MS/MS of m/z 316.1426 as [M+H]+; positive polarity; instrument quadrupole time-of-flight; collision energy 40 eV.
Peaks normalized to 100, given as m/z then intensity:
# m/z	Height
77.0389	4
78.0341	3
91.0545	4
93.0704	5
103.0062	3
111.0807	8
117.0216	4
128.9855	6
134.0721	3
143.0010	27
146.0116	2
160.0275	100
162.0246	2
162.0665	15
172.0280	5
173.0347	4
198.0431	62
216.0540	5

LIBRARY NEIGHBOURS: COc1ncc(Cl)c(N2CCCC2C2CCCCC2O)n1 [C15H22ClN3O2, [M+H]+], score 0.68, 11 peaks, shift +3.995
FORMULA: C14H22ClN3O3
PRECURSOR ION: C14H23ClN3O3+
FRAGMENTS: 198.0431 C8H9ClN3O+, 160.0275 C5H7ClN3O+, 143.0010 C5H4ClN2O+
SMILES: CCOC1CC(O)(CNc2nc(OC)ncc2Cl)C1(C)C
